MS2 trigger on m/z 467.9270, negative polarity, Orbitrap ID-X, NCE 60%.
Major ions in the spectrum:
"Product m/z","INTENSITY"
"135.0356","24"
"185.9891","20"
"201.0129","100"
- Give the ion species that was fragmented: [M+Cl]-
- Candidate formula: C14H13BrFN3O3S2
- Assign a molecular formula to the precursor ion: C14H13BrClFN3O3S2-
- What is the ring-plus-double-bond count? 9
- Propose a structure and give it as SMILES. C(CN1c2cc(F)ccc2N(C)S1(=O)=O)NC(=O)c1cc(Br)cs1
